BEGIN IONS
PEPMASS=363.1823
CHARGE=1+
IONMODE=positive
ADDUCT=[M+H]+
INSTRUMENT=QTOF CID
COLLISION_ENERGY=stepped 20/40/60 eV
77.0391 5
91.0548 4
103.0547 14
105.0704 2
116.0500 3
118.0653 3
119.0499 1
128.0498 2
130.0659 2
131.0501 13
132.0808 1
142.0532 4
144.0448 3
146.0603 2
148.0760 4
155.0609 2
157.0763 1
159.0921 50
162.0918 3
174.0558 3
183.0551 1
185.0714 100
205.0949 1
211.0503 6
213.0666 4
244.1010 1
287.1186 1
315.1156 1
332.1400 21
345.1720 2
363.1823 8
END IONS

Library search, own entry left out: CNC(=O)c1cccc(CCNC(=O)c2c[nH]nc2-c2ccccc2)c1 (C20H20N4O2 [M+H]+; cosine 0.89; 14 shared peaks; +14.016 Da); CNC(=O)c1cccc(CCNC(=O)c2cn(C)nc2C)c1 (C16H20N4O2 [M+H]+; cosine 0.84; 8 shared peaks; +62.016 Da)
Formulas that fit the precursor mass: C21H22N4O2 (+2.1 ppm), C15H24F2N4O4 (-4.2 ppm), C18H28F2O3S (+6.4 ppm), C18H23F5N2 (-8.6 ppm); 67 CHNOPSFCl formulas within 10 ppm
Best-fit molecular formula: C21H22N4O2
Which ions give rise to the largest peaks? 332.1400 C20H18N3O2+; 185.0714 C11H9N2O+; 159.0921 C10H11N2+
Which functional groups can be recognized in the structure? amide, benzene ring, pyrazole
Compound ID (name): 1-methyl-N-{2-[3-(methylcarbamoyl)phenyl]ethyl}-3-phenyl-1H-pyrazole-4-carboxamide
2D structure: CNC(=O)c1cccc(CCNC(=O)c2cn(C)nc2-c2ccccc2)c1
